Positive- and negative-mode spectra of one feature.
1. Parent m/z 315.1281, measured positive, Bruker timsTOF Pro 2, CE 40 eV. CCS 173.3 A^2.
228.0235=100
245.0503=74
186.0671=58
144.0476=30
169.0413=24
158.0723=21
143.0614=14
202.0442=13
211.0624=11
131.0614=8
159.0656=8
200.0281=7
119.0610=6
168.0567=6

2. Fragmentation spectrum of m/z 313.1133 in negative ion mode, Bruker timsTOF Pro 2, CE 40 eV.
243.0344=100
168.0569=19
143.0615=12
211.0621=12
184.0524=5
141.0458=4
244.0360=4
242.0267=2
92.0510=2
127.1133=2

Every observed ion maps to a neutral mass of 314.1208 from 315.1281 as [M+H]+, 314.1206 from 313.1133 as [M-H]-.
{"formula": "C16H18N4OS", "fragments": "from the [M-H]- precursor, 243.0344 C11H7N4OS-, 211.0621 C11H7N4O-", "smiles": "CC(C)C(C)Sc1nc2c(cnn2-c2ccccc2)c(=O)[nH]1"}
